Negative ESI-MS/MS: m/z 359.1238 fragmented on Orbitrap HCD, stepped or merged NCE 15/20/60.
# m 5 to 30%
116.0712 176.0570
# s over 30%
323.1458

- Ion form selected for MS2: [M+Cl]-
- Anyone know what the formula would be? C13H20N6O4
- Determine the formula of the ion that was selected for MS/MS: C13H20ClN6O4-
- Main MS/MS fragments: 323.1458 C13H19N6O4-, 176.0570 C7H6N5O-, 116.0712 C5H10NO2-
- Compound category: Carboxylic acids and derivatives / Amino acids, peptides, and analogues
- Identified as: Valacyclovir
- What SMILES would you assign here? CC(C)C(N)C(=O)OCCOCn1cnc2c(=O)nc(N)[nH]c21
